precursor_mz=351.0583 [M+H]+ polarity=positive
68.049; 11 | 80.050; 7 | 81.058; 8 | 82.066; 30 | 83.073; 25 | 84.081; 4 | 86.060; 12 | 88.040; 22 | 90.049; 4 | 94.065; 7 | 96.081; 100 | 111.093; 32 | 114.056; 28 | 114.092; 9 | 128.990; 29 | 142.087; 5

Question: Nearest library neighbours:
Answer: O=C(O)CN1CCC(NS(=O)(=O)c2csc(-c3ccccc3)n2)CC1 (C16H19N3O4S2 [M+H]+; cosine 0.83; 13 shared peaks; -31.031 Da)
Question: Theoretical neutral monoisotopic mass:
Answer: 350.0503
Question: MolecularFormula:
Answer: C13H16ClFN2O4S
Question: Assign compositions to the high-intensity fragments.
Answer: 128.990 C6H3ClF+; 114.056 C5H8NO2+; 111.093 C6H11N2+; 96.081 C6H10N+; 82.066 C5H8N+
Question: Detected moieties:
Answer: carboxylic acid; tertiary amine; sulfonamide; benzene ring; piperidine; aryl fluoride; aryl chloride
Question: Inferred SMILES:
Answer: O=C(O)CN1CCC(NS(=O)(=O)c2cc(F)cc(Cl)c2)CC1
Question: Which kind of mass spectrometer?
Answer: Bruker timsTOF Pro 2
Question: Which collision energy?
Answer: 60 eV
Question: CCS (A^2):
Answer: 179.3
